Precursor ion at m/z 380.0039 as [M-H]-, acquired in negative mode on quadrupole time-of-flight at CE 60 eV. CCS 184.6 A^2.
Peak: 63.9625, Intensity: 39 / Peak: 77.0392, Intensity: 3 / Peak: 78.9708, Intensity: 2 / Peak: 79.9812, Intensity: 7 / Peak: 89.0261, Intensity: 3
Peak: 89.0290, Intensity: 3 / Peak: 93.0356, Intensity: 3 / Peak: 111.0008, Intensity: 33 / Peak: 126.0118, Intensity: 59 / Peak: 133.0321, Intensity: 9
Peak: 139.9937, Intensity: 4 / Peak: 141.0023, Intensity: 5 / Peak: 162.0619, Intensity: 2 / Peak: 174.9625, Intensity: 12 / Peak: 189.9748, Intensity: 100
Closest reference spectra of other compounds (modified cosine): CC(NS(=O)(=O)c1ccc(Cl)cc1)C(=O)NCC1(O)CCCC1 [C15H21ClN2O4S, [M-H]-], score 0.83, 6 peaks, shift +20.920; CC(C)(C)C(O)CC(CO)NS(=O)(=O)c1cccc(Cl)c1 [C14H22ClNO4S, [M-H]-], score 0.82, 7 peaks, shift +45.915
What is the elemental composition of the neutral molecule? C13H16ClNO6S2
Inferred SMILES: O=C(O)c1ccc(S(=O)(=O)NCC2CCCS(=O)(=O)C2)c(Cl)c1
Compound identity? 3-chloro-4-{[(1,1-dioxo-1lambda6-thian-3-yl)methyl]sulfamoyl}benzoic acid
